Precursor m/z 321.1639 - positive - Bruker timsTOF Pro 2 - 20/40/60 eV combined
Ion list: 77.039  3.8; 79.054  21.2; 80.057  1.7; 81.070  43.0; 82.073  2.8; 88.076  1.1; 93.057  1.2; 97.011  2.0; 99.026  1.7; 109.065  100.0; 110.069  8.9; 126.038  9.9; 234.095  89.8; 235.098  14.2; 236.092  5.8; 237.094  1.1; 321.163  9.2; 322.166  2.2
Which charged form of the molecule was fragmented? [M+H]+
Elemental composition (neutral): C17H24N2O2S
What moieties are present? amide, tertiary amine, morpholine, thiophene
Elucidated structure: O=C(NCC(c1cccs1)N1CCOCC1)C1C2CCCC21
Compound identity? N-[2-(morpholin-4-yl)-2-(thiophen-2-yl)ethyl]bicyclo[3.1.0]hexane-6-carboxamide
